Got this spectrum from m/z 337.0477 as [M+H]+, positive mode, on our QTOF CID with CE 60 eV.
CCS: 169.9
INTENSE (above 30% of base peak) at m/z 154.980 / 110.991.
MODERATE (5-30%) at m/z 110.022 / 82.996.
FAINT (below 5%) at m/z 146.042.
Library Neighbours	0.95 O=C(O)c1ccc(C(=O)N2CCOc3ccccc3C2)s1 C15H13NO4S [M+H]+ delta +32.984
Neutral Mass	336.0392
Candidate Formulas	C12H11F3N2O4S (+3.8 ppm), C11H10F6O5 (-8.4 ppm), C19H13O2PS (+9.0 ppm); 124 CHNOPSFCl formulas within 10 ppm
Formula	C12H11F3N2O4S
Smiles	O=C(O)c1ccc(C(=O)NC2CCN(CC(F)(F)F)C2=O)s1
